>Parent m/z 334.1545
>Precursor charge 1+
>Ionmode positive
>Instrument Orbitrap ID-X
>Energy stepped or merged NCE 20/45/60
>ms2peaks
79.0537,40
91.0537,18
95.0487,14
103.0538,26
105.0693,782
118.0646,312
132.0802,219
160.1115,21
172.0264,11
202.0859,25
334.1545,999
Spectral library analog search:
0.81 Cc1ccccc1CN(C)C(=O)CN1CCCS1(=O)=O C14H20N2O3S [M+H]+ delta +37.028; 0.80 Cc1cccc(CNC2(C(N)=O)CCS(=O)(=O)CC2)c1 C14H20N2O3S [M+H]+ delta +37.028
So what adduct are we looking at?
[M+H]+
Uncharged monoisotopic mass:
333.1477
Formula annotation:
C20H19N3O2
Report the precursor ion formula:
C20H20N3O2+
Annotated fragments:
132.0802 C9H10N+, 118.0646 C8H8N+, 105.0693 C8H9+, 79.0537 C6H7+
Molecule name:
5-(3-(Isoindolin-2-yl)propoxy)-4-methoxyisophthalonitrile
Please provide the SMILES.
COc1c(C#N)cc(C#N)cc1OCCCN1Cc2ccccc2C1
